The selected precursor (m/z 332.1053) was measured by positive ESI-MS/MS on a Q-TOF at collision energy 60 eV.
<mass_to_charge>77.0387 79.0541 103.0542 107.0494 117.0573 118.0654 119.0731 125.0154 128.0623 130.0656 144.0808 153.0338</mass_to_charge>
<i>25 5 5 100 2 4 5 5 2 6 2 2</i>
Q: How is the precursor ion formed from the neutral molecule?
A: [M+H]+
Q: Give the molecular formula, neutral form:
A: C18H18ClNO3
Q: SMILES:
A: O=C(Cc1ccc(O)cc1)N1CCOC(c2cccc(Cl)c2)C1
Q: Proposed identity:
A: 1-[2-(3-chlorophenyl)morpholin-4-yl]-2-(4-hydroxyphenyl)ethan-1-one
